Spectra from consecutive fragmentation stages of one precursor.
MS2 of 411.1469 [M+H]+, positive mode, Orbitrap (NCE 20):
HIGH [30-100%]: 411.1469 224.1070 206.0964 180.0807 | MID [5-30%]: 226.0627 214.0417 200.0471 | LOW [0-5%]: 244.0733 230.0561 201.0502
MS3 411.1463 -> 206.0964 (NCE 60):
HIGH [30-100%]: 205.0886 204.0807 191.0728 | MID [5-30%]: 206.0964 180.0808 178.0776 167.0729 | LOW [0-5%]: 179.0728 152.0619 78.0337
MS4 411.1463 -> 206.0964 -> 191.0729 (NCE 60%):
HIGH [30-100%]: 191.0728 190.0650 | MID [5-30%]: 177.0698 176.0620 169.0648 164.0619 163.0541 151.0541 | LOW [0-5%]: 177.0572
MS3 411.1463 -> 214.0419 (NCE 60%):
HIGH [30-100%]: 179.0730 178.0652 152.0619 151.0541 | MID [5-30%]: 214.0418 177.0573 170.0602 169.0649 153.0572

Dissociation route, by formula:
C23H24ClN2O3+ -(C8H12ClNO3)-> C15H12N+ -(CH3)-> C14H9N+
formula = C23H23ClN2O3
smiles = COc1cc(NCC(O)Cn2c3ccccc3c3ccccc32)c(OC)cc1Cl
